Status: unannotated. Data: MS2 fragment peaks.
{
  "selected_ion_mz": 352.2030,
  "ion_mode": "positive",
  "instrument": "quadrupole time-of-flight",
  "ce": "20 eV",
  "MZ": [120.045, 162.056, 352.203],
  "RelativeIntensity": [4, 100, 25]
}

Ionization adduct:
[M+H]+
State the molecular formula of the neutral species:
C21H25N3O2
Structure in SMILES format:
CC(=O)Nc1ccc(C(=O)N2CCN(c3cccc(C)c3C)CC2)cc1
